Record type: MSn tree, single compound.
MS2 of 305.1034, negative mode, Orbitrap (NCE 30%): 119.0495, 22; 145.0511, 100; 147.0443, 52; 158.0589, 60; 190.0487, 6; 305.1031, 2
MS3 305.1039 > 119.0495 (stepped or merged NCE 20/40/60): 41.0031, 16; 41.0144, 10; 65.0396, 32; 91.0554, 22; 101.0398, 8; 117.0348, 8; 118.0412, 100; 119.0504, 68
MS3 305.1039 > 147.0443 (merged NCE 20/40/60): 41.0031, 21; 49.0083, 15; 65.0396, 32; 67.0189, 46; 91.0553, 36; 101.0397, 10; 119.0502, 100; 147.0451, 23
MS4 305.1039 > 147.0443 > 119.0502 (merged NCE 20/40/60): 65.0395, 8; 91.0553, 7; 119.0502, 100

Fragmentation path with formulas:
C17H13N4O2- -(C9H6N4O)-> C8H7O-
C17H13N4O2- -(C8H6N4)-> C9H7O2- -(CO)-> C8H7O-
- Anyone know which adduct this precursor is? [M-H]-
- Composition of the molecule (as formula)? C17H14N4O2
- Candidate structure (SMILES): c1coc(C(CNc2ncnc3cnccc23)c2ccco2)c1
- Name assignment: N-[2,2-Bis(furan-2-yl)ethyl]pyrido[3,4-d]pyrimidin-4-amine
